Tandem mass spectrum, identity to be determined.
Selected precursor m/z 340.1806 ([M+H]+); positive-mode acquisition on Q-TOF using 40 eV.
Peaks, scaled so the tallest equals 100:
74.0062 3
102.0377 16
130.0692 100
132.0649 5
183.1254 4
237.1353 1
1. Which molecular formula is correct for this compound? C15H25N5O2S
2. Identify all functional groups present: amide; tertiary amine; thioether; morpholine
3. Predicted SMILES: N1(C(C)C(=O)N2CCOC(c3nncn3CC)C2)CCSCC1
